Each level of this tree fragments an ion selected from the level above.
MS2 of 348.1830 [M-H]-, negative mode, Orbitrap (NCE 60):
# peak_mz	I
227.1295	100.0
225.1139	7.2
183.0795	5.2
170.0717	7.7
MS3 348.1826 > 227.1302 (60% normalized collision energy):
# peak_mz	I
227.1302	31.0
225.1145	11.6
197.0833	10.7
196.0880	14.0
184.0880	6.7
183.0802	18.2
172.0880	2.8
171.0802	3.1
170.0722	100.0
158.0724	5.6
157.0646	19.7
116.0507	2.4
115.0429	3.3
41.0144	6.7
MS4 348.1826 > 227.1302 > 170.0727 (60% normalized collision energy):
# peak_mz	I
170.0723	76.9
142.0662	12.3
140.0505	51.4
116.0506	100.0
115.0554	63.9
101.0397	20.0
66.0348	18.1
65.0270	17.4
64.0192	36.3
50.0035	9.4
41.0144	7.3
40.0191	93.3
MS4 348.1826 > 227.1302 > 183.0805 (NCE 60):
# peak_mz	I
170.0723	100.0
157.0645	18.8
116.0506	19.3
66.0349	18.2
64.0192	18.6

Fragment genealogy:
C20H22N5O- -(C7H7NO)-> C13H15N4- -(C3H7N)-> C10H8N3-
C20H22N5O- -(C7H7NO)-> C13H15N4- -(C2H6N)-> C11H9N3-
FORMULA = C20H23N5O
SMILES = Cc1cc(C(=O)N2CCC(c3nc(-c4ccccc4)n[nH]3)CC2)c(C)[nH]1
